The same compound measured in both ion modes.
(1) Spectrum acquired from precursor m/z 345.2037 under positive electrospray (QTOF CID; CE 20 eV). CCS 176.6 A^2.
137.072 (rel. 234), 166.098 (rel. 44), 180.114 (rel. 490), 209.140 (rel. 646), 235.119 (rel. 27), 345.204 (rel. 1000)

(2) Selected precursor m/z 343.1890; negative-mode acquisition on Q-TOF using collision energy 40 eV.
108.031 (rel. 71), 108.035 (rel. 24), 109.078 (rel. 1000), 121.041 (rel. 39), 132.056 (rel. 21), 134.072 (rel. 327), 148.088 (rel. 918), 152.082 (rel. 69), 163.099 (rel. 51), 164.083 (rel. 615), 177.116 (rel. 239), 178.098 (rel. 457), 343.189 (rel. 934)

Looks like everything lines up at 344.1964 from 345.2037 as [M+H]+; 344.1963 from 343.1890 as [M-H]- neutral.
Identify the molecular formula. C17H24N6O2. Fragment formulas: from the [M-H]- precursor, 178.098 C9H12N3O-; 164.083 C8H10N3O-; 148.088 C8H10N3-; 134.072 C7H8N3-; 109.078 C6H9N2-. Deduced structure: CCCc1[nH]ncc1C(=O)N1CCOC(c2ccnc(N(C)C)n2)C1.
